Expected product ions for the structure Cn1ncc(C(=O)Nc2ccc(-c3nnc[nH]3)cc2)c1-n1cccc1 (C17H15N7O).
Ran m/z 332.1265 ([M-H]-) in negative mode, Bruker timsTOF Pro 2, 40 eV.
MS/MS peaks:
- +++, > 30 %: 185.047
- ++, 5–30 %: 66.035 158.060 159.068 208.062
- +, ≤ 5 %: 64.007 79.031 142.041 157.042 332.128
